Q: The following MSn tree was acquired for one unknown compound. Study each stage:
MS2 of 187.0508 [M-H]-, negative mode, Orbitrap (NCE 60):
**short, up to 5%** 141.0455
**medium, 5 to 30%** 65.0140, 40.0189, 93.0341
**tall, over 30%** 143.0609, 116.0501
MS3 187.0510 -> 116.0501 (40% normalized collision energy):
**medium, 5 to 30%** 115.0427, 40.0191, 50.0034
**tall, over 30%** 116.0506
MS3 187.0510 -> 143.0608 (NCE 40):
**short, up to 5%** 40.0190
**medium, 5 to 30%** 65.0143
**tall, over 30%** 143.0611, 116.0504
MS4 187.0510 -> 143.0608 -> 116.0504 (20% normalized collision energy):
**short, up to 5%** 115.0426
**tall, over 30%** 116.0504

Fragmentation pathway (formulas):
C10H7N2O2- -(CO2)-> C9H7N2- -(CHN)-> C8H6N-
1. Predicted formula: C10H8N2O2
2. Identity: 4-(1H-Imidazol-4-yl)benzoic Acid
3. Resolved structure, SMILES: O=C(O)c1ccc(-c2cnc[nH]2)cc1
